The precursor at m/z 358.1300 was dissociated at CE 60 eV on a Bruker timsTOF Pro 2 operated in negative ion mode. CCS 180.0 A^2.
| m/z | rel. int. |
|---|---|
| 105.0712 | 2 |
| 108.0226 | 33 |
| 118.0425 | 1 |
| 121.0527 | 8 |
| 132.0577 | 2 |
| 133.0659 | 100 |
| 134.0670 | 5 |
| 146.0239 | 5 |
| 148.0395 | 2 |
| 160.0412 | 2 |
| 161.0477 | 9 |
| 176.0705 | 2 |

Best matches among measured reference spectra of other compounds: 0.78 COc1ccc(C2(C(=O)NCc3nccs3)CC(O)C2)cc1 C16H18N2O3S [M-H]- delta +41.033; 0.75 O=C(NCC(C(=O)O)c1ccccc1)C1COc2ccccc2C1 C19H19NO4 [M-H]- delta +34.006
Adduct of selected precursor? [M-H]-
State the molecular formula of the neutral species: C19H21NO6
Main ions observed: 146.0239 C8H4NO2-, 133.0659 C9H9O-, 108.0226 C6H4O2-
Functional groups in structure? carboxylic acid, amide, methoxy, benzene ring
Best-matching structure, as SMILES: C(=O)(O)COc1ccc(NC(=O)C(C)Oc2ccc(OC)cc2)c(C)c1
What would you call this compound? 2-{4-[2-(4-methoxyphenoxy)propanamido]-3-methylphenoxy}acetic acid
